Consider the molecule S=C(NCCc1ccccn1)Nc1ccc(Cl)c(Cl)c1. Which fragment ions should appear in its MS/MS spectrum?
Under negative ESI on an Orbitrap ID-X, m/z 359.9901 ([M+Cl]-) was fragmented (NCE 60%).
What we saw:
57.975(31%) 123.995(3%) 159.972(100%) 184.967(69%)
